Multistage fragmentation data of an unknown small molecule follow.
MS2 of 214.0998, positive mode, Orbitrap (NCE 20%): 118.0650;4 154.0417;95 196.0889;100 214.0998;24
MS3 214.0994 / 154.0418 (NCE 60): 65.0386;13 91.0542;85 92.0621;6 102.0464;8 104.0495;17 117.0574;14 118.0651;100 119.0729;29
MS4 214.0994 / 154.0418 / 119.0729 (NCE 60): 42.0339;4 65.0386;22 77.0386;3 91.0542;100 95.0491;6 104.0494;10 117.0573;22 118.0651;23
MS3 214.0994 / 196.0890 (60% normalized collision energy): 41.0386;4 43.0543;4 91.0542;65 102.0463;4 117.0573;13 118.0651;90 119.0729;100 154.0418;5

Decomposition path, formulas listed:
C11H17ClNO+, minus C3H8O gives C8H9ClN+, minus Cl gives C8H9N+
C11H17ClNO+, minus H2O gives C11H15ClN+
Adduct	[M+H]+
Formula	C11H16ClNO
Smiles	CC(C)NCC(O)c1ccccc1Cl
Name	Clorprenaline
